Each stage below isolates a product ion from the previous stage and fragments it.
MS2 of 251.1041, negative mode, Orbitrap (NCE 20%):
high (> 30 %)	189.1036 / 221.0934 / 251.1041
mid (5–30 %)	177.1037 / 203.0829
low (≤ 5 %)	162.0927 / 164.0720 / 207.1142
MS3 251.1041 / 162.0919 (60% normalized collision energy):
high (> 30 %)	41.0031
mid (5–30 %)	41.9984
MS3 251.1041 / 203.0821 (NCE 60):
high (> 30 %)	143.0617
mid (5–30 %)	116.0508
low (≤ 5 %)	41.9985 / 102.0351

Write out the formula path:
C12H15N2O4-, minus C2H3NO3 gives C10H12NO-
C12H15N2O4-, minus CH4O2 gives C11H11N2O2-
Which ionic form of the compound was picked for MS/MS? [M-H]-. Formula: C12H16N2O4. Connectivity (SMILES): CN(C)c1cccc(C(=O)NC(CO)C(=O)O)c1.
